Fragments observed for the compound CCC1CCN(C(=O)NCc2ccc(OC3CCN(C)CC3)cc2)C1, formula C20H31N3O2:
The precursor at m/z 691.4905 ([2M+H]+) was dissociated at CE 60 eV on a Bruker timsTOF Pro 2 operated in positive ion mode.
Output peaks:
| m/z | rel. int. |
|---|---|
| 98.0972 | 464 |
| 126.0921 | 204 |
| 155.1186 | 23 |
| 192.1392 | 275 |
| 247.1451 | 572 |
| 346.2504 | 999 |
